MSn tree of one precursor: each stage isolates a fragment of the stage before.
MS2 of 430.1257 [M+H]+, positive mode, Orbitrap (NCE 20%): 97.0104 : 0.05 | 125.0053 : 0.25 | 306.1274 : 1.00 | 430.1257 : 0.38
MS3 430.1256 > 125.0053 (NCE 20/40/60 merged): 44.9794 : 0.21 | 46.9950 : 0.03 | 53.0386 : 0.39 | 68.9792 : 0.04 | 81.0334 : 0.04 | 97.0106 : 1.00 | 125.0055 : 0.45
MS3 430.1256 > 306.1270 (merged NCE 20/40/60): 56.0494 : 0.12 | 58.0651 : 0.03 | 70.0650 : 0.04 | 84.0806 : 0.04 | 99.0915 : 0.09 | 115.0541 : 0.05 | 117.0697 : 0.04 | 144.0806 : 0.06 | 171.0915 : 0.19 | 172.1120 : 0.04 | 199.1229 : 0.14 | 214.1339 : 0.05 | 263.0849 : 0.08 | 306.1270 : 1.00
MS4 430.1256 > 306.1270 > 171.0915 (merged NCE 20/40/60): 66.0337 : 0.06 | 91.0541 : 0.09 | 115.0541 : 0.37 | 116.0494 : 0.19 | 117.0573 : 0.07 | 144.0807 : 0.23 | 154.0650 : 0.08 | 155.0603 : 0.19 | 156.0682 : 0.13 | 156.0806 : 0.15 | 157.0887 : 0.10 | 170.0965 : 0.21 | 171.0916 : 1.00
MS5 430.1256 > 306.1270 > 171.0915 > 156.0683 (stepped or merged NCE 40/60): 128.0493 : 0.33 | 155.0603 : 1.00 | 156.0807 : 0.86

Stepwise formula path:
C21H24N3O3S2+ -(C15H19N3O2S)-> C6H5OS+
C21H24N3O3S2+ -(C6H4OS)-> C15H20N3O2S+ -(C4H9NO2S)-> C11H11N2+ -(CH3)-> C10H8N2+
Q: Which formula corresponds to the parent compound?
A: C21H23N3O3S2
Q: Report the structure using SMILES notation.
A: CC1=C(c2ccccc2)S(=O)(=O)N=C1N1CCCN(C(=O)Cc2cccs2)CC1
Q: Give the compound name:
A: 1-[4-(4-METHYL-1,1-DIOXIDO-5-PHENYL-3-ISOTHIAZOLYL)-1,4-DIAZEPAN-1-YL]-2-(2-THIENYL)ETHANONE
